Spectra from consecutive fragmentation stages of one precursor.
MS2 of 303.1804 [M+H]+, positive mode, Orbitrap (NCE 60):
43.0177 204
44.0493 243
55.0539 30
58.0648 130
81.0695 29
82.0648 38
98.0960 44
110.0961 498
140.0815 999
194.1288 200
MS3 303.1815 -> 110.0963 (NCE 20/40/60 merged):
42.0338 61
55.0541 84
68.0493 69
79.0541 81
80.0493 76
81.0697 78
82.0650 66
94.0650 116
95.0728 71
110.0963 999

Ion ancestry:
C16H23N4O2+ -(C9H11N3O2)-> C7H12N+
Which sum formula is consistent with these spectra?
C16H22N4O2
Suggested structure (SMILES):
Cc1cccc(OCC2CCCN(Cc3noc(C)n3)C2)n1
